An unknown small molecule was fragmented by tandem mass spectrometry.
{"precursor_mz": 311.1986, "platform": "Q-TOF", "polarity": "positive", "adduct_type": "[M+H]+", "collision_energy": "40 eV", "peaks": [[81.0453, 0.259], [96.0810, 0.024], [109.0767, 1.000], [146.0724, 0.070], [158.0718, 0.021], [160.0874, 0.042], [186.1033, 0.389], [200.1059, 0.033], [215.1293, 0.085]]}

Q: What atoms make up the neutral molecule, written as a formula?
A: C17H22N6
Q: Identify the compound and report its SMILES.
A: CCn1ccnc1CN1CCN(c2ccc(C#N)cn2)CC1C
Q: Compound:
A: 6-{4-[(1-ethyl-1H-imidazol-2-yl)methyl]-3-methylpiperazin-1-yl}pyridine-3-carbonitrile
